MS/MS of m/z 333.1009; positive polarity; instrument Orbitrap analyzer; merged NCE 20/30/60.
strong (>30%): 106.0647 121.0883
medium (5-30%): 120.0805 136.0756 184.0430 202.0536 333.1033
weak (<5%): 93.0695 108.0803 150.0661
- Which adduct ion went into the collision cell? [M+H]+
- Possible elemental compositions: C15H16N4O3S (-2.1 ppm), C14H24Cl2F2S (-2.3 ppm), C17H17ClN2O3 (+2.6 ppm), C15H19ClF2N2S (+3.2 ppm); 37 CHNOPSFCl formulas within 5 ppm
- Suggest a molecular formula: C15H16N4O3S
- Canonical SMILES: Cc1ccc(NS(=O)(=O)c2cc3c(=O)n(C)ncn3c2)cc1C
- Name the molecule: N-(3,4-DIMETHYLPHENYL)-2-METHYL-1-OXO-1H,2H-PYRROLO[1,2-D][1,2,4]TRIAZINE-7-SULFONAMIDE
